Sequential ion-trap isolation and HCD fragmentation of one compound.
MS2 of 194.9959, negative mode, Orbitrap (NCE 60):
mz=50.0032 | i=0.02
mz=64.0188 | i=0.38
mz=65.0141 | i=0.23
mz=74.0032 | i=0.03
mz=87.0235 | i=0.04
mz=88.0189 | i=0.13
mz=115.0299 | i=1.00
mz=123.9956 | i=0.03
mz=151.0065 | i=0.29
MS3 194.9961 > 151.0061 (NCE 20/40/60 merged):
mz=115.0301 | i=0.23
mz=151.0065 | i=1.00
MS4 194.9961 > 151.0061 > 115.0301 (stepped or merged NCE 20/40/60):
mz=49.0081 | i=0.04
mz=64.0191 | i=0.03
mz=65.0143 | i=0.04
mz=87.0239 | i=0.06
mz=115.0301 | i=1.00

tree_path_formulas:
C8H4ClN2O2- -(CO2)-> C7H4ClN2- -(ClH)-> C7H3N2-
- Adduct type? [M-H]-
- Candidate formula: C8H5ClN2O2
- SMILES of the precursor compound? c1(Cl)ccc2[nH]nc(C(=O)O)c2c1
- Name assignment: 5-chloro-1H-indazole-3-carboxylic Acid
